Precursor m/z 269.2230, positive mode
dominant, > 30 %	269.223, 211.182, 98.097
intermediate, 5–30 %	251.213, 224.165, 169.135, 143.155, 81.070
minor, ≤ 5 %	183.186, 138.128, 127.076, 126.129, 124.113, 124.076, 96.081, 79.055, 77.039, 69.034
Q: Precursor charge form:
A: [M+H]+
Q: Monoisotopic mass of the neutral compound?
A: 268.2151
Q: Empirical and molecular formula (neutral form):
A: C15H28N2O2
Q: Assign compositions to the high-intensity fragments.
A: 251.213 C15H27N2O+, 224.165 C13H22NO2+, 211.182 C12H23N2O+, 169.135 C9H17N2O+, 143.155 C8H19N2+, 127.076 C7H11O2+, 98.097 C6H12N+, 81.070 C6H9+
Q: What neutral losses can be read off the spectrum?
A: H2O (water) to 251.213; C2H7N (dimethylamine or ethylamine) to 224.165
Q: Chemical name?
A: rac-ethyl({1-[(2R,3S)-2-ethyloxolane-3-carbonyl]piperidin-4-yl}methyl)amine
Q: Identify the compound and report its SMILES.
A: CCNCC1CCN(C(=O)C2CCOC2CC)CC1
Q: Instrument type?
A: Bruker timsTOF Pro 2
Q: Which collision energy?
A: 20/40/60 eV combined
Q: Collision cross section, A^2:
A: 160.8
